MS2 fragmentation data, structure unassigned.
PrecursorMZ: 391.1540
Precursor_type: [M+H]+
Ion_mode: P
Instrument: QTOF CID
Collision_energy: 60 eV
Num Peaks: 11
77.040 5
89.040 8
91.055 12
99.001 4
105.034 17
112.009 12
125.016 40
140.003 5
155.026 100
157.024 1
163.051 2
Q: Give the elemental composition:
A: C19H23ClN4O3
Q: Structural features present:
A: amide; methoxy; tertiary amine; benzene ring; piperidine; pyrazole; aryl chloride
Q: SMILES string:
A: COc1cc(CN2CCC3(CC2)Cn2nc(C(N)=O)cc2CO3)ccc1Cl
